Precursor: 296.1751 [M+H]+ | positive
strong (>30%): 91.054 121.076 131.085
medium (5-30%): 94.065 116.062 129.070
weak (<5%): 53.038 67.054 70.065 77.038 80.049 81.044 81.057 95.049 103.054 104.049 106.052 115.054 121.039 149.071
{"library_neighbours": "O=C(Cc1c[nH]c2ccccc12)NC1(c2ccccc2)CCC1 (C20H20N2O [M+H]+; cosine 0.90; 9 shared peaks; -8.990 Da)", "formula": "C18H21N3O", "fragments": "131.085 C10H11+; 129.070 C10H9+; 121.076 C7H9N2+; 94.065 C6H8N+; 91.054 C7H7+", "smiles": "O=C(C1CCc2[nH]ncc2C1)N1CCCC1c1ccccc1", "instrument": "Orbitrap ID-X", "collision_energy": "NCE 60%"}
